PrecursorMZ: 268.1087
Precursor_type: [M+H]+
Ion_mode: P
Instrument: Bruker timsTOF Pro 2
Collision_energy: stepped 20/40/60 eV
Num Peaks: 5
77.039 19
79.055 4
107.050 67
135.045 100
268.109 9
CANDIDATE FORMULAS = C7H15ClFN7O (+1.3 ppm), C15H13N3O2 (+2.4 ppm), C7H14F5N3O2 (+3.0 ppm), C9H15F2N3O4 (-6.1 ppm), C11H19ClFNO3 (-8.7 ppm); 19 CHNOPSFCl formulas within 10 ppm
FORMULA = C15H13N3O2
GROUPS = carboxylic acid; nitrile; benzene ring; pyridine
SMILES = CN(Cc1ccc(C(=O)O)cc1)c1ccc(C#N)cn1
